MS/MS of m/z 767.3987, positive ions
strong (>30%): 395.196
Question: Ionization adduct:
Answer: [2M+Na]+
Question: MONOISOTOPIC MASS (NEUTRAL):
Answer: 372.2049
Question: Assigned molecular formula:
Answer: C21H28N2O4
Question: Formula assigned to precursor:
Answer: C42H56N4NaO8+
Question: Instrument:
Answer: Bruker timsTOF Pro 2
Question: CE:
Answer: 40 eV
Question: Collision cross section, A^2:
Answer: 261.9
